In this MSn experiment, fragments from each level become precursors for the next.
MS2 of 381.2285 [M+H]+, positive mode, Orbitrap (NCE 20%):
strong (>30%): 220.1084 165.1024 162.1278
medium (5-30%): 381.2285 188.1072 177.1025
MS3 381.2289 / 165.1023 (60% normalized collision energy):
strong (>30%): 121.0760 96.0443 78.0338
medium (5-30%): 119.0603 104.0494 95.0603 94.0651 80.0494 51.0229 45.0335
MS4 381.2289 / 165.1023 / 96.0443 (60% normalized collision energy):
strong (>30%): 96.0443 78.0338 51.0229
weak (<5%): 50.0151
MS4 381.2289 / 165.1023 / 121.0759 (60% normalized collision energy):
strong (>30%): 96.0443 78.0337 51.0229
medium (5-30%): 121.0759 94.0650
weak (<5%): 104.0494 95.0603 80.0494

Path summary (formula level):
C22H29N4O2+, minus C13H16N2O gives C9H13N2O+, minus C4H7N gives C5H6NO+
C22H29N4O2+, minus C13H16N2O gives C9H13N2O+, minus C2H4O gives C7H9N2+
{"formula": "C22H28N4O2", "smiles": "O=C(NCc1cccnc1N1CCOCC1)N1CCCC1Cc1ccccc1"}
